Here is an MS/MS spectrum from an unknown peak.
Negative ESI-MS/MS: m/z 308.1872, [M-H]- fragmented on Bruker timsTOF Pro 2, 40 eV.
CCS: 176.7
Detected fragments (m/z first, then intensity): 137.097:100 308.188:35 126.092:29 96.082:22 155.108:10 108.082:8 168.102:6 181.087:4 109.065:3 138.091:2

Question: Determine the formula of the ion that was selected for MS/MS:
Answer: C17H26NO4-
Question: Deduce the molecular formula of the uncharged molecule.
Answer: C17H27NO4
Question: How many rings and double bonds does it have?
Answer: 5
Question: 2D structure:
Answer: O=C(O)CC1(CC(=O)N2CCOCC3(CC3)C2)CCCCC1
